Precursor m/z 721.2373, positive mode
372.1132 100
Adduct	[2M+Na]+
Formula	C17H17F2N3O3
Instrument	Bruker timsTOF Pro 2
Collision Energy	40 eV
Ccs	247.8
